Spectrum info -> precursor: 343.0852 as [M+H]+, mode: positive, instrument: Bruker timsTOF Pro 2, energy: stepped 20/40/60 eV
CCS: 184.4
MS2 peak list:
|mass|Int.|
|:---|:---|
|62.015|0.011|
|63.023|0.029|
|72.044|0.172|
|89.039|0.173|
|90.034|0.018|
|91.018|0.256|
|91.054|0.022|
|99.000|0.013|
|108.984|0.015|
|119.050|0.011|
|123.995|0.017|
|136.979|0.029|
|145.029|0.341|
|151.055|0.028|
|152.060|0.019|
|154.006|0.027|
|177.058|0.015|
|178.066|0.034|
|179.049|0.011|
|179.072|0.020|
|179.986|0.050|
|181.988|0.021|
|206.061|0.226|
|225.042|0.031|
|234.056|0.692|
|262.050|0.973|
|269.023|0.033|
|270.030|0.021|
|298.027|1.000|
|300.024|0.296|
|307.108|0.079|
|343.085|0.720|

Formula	C18H15ClN2O3
Rdbe	12
Smiles	CN(C)C(=O)c1ccc(Cl)c(NC(=O)c2cc3ccccc3o2)c1
